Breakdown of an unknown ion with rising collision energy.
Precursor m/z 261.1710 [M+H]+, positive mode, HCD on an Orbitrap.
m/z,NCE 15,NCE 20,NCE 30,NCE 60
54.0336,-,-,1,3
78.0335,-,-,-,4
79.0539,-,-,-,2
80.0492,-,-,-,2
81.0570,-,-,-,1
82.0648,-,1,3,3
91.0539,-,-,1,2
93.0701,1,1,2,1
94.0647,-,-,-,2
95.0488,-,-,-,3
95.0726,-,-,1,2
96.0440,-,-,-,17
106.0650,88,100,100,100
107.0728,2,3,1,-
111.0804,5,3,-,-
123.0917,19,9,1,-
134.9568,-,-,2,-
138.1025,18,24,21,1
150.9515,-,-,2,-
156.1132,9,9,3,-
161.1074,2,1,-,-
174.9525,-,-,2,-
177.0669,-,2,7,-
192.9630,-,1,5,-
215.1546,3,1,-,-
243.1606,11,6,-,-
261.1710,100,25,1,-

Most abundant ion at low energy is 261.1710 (C14H21N4O+); at high energy it is 106.0650 (C7H8N+).
- For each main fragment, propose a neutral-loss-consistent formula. 243.1606 C14H19N4+; 138.1025 C7H12N3+; 123.0917 C7H11N2+; 106.0650 C7H8N+
- What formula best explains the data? C14H20N4O
- Deduced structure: CC(C)C(O)Cc1cn(C(C)c2ccccn2)nn1
